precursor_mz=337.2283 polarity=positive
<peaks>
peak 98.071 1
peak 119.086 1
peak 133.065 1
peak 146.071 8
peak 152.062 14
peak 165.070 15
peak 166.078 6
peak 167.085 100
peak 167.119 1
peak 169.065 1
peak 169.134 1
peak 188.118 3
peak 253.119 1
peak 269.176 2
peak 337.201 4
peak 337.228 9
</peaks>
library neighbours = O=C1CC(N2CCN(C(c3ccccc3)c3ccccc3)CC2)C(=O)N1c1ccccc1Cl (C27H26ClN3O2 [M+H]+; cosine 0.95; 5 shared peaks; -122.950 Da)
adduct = [M+H]+
formula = C22H28N2O
fragments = 167.085 C13H11+; 166.078 C13H10+; 165.070 C13H9+
smiles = CC(C)(C)NC(=O)C1CCN(C(c2ccccc2)c2ccccc2)C1
instrument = Orbitrap ID-X
collision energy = stepped or merged NCE 20/30/60
